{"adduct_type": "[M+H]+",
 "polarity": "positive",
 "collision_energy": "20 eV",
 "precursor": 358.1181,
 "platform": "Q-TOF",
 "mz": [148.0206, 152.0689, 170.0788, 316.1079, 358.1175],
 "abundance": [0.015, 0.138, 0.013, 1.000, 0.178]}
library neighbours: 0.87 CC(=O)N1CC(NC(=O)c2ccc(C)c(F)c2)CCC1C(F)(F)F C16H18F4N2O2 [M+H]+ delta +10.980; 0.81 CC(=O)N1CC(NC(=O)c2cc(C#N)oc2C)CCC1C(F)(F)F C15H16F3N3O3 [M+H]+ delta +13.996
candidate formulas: C11H13F2N9O3 (-0.3 ppm), C7H17F5N7O2P (+1.9 ppm), C16H15F4N3O2 (+2.2 ppm), C10H18ClF2N7O3 (-5.5 ppm), C17H21ClFNO4 (-9.8 ppm); 91 CHNOPSFCl formulas within 10 ppm
formula: C16H15F4N3O2
neutral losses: C2H2O (ketene) to 316.1079
groups: amide, nitrile, benzene ring, piperidine, trifluoromethyl, aryl fluoride
smiles: CC(=O)N1CC(NC(=O)c2ccc(F)c(C#N)c2)CCC1C(F)(F)F
